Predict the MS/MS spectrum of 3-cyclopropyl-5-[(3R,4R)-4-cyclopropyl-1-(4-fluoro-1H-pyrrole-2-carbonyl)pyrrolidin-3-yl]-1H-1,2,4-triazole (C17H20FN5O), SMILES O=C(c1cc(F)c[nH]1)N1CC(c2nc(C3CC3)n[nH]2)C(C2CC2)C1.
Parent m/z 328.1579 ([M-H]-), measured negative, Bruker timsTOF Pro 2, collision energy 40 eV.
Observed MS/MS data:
abundant: 217.1457 [C12H17N4-]
less abundant: 174.1035 [C10H12N3-]
low abundance: 188.1192 [C11H14N3-]
